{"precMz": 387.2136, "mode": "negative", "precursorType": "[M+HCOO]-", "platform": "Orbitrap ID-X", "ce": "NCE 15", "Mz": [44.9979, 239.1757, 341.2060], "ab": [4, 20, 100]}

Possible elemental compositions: C17H30N2O5 (-0.2 ppm), C18H34N2S2 (-2.8 ppm), C18H31FN2OS (+3.8 ppm), C18H26N6O (-4.1 ppm); 16 CHNOPSFCl formulas within 5 ppm. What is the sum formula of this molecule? C17H30N2O5. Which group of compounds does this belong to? Oxirane carboxylic acids and derivatives. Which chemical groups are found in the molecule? ester, amide, epoxide. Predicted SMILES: C(C)OC(=O)C1OC1C(=O)NC(CC(C)C)C(=O)NCCC(C)C. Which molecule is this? Aloxistatin.
